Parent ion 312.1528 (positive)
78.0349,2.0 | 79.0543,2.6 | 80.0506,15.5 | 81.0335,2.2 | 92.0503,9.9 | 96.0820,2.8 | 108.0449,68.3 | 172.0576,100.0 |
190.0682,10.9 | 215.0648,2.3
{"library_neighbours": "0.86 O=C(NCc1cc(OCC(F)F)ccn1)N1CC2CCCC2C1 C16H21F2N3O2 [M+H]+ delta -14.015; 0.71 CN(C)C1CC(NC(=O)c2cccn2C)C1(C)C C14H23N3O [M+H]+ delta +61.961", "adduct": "[M+H]+", "candidate_formulas": "C16H23FNO2P (+1.5 ppm), C15H19F2N3O2 (+3.2 ppm), C12H26ClN3O2S (+6.7 ppm), C18H18FN3O (+6.9 ppm); 28 CHNOPSFCl formulas within 10 ppm", "formula": "C15H19F2N3O2", "fragments": "172.0576 C8H8F2NO+; 108.0449 C6H6NO+", "smiles": "C=C1CCN(C(=O)NCc2cc(OCC(F)F)ccn2)CC1", "instrument": "Bruker timsTOF Pro 2", "collision_energy": "60 eV"}
